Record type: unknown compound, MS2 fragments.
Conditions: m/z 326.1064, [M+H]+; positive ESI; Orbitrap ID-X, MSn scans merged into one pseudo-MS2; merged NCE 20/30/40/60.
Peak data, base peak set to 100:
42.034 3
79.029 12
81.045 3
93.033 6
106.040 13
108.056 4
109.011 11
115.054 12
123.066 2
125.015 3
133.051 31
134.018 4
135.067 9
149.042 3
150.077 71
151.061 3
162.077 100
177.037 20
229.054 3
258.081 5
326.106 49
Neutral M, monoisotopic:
325.0997
The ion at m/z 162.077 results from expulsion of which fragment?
C9H8OS
What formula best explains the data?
C16H15N5OS
Connectivity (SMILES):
Cn1cnc2c(NCC(c3ccsc3)c3ccco3)ncnc21
